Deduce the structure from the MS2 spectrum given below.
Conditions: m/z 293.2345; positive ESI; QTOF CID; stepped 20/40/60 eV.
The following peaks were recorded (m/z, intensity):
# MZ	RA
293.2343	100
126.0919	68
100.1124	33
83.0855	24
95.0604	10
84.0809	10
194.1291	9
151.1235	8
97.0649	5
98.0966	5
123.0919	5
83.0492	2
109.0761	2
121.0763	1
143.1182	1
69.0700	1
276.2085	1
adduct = [M+H]+
formula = C16H28N4O
smiles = CC(C)C(CNC(=O)N1CCC(C)(C)C1)c1ccnn1C
